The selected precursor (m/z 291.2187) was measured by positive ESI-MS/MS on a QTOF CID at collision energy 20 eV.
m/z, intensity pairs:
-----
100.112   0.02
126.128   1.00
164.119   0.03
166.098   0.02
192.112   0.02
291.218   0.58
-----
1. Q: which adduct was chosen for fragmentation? [M+H]+
2. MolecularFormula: C16H26N4O
3. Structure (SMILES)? Cc1c(C2CC2)n[nH]c1NC(=O)C(C)N1CCCCCC1
